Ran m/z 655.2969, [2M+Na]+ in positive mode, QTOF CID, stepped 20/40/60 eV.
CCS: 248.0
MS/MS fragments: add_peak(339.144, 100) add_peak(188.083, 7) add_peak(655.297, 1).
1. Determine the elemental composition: C16H20N4O3
2. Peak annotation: 339.144 C16H20N4NaO3+, 188.083 C10H10N3O+
3. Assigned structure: Cc1cc(C)n2nc(C)c(C(=O)N3CCC(C)(C(=O)O)C3)c2n1
